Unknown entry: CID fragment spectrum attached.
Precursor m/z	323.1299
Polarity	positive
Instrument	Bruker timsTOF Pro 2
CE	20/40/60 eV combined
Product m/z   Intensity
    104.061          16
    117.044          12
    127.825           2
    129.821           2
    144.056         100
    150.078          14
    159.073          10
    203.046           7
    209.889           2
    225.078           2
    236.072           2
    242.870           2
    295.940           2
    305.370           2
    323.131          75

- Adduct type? [M+H]+
- Monoisotopic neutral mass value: 322.1230
- Identify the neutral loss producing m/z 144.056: C10H10FNO
- So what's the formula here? C18H15FN4O
- Double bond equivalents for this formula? 13
- Functional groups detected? secondary amine, nitrile, benzene ring, pyridine, imidazole, aryl fluoride
- Putative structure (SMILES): N#Cc1ccc2ncc(CNC3CCOc4ccc(F)cc43)n2c1
